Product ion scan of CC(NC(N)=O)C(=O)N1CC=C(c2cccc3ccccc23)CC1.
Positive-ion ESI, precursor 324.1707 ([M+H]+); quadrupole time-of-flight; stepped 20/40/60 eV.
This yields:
strong (>30%): 178.0786 [C14H10+] 193.1020 [C15H13+] 210.1284 [C15H16N+] 281.1658 [C18H21N2O+]
medium (5-30%): 115.0522 152.0629 [C12H8+] 165.0705 [C13H9+] 181.1016 [C14H13+] 307.1446 [C19H19N2O2+]
weak (<5%): 87.0553 [C3H7N2O+] 101.0712 [C4H9N2O+] 128.0624 [C10H8+]
CCS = 184.9
